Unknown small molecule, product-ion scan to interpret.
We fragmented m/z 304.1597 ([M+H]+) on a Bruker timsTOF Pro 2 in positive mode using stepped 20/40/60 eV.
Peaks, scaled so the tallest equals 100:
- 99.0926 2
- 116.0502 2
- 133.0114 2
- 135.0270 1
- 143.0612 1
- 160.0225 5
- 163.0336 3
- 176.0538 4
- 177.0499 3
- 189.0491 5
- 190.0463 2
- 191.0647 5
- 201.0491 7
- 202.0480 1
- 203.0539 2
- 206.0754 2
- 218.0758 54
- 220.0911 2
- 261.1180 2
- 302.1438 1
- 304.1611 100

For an [M+H]+ ion, the uncharged species has mass 304.1597 - 1.0073 = 303.1524 Da.
Got 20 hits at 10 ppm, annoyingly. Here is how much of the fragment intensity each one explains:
C9H20F3N5O3 +2.0 ppm, 90%
C15H21N5S +2.2 ppm, 95%
C14H23ClFN3O +3.5 ppm, 77%
C13H23FN3O2P +4.1 ppm, 77%
The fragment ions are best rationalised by C15H21N5S (delta +2.2 ppm, RDBE 8).
Fragment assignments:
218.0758 C11H12N3S+, loss of C4H10N2
201.0491 C11H9N2S+, loss of C4H13N3
191.0647 C10H11N2S+, loss of C5H11N3
189.0491 C10H9N2S+, loss of C5H13N3
Annotation: Nc1nc(CN2CCNCC2)nc2sc3c(c12)CCCC3, C15H21N5S
